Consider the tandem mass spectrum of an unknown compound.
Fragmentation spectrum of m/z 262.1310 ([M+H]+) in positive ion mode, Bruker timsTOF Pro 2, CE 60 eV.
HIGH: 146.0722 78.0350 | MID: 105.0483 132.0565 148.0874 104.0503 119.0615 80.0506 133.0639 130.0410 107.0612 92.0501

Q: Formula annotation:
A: C12H15N5O2
Q: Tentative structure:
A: C(=O)(NC)N(C)C(=O)c1cnc2c(c1)c(C)nn2C
